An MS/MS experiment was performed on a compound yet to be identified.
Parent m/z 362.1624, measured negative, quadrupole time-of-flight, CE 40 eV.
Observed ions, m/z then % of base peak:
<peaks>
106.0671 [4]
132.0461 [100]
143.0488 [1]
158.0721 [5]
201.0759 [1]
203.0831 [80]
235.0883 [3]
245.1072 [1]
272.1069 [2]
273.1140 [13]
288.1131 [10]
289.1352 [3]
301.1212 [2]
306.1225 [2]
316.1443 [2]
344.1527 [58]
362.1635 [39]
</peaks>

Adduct [M-H]- -> M = 362.1624 + 1.0073 = 363.1697 Da
With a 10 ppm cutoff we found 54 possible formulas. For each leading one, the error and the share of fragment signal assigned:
C11H23FN9O2P +0.1 ppm, 96%
C20H21N5O2 +0.4 ppm, 100%
C15H21F4N5O +4.0 ppm, 94%
C18H26N3O3P -4.1 ppm, 94%
Scoring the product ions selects C20H21N5O2 (mass error +0.4 ppm, RDBE 13).
Interpreting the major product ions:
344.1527 C20H18N5O-, loss of water (H2O)
273.1140 C17H13N4-, loss of C3H7NO2
235.0883 C15H11N2O-, loss of C5H9N3O
203.0831 C11H11N2O2-, loss of C9H9N3
158.0721 C9H8N3-, loss of C11H12N2O2
132.0461 C8H6NO-, loss of C12H14N4O
106.0671 C7H8N-, loss of C13H12N4O2
Substructures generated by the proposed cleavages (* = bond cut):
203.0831 *C(=O)Nc1cc(C(=O)NCC)ccc1C
158.0721 *c1ccc(-c2ncn(C)n2)cc1
106.0671 *Nc1cc(*)ccc1C
Correct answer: CCNC(=O)c1ccc(C)c(NC(=O)c2ccc(-c3ncn(C)n3)cc2)c1 with formula C20H21N5O2
